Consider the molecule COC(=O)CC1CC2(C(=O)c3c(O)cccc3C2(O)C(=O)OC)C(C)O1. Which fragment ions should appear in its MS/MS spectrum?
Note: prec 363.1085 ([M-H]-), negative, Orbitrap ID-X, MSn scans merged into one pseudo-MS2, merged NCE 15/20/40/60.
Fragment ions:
mz:
41.0031 173.0242 183.0448 187.0397 200.0474 201.0552 227.0342 229.0497 259.0599 303.0856 331.0802 363.1062
Intensity:
10 7 33 12 22 17 10 6 13 61 100 11
ann:
[C2HO-] [C10H5O3-] [C12H7O2-] [C11H7O3-] [C12H8O3-] [C12H9O3-] [C13H7O4-] [C13H9O4-] [C14H11O5-] [C16H15O6-] [C17H15O7-] [C18H19O8-]
